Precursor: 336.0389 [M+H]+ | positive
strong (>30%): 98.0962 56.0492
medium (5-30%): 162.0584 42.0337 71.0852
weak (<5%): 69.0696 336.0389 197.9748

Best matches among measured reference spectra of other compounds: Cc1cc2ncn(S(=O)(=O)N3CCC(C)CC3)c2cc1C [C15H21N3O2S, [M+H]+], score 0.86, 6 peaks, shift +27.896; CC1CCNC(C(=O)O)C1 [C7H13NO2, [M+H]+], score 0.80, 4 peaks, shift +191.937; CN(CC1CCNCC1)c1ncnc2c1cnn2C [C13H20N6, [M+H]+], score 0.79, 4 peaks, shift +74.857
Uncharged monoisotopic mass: 335.0303
Suggest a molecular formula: C11H18BrN3O2S
Formula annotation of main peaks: 162.0584 C6H12NO2S+; 98.0962 C6H12N+; 71.0852 C5H11+; 56.0492 C3H6N+; 42.0337 C2H4N+
Q: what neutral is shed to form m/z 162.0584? C5H7BrN2
Can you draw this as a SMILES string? c1(C)c(Br)c(C)nn1S(=O)(=O)N1CCC(C)CC1
Which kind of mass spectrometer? Orbitrap ID-X
CE: 30% (normalized)
